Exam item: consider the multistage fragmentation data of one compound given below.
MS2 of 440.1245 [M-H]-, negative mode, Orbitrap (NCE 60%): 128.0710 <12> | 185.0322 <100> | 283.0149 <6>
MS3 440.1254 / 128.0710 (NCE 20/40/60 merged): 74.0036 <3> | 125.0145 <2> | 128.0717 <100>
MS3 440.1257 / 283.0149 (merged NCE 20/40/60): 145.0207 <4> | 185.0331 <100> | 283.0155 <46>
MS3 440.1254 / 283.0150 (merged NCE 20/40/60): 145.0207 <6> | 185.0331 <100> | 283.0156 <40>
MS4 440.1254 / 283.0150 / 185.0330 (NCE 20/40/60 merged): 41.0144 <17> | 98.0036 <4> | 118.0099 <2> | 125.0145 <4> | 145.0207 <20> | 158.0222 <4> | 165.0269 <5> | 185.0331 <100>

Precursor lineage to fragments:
C20H21F3N3O3S-, minus C14H11F3N2OS gives C6H10NO2-
Suggest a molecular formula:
C20H22F3N3O3S
Suggested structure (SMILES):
CCOC(=O)C1CCN(C(=O)Cc2csc(Nc3cccc(C(F)(F)F)c3)n2)CC1
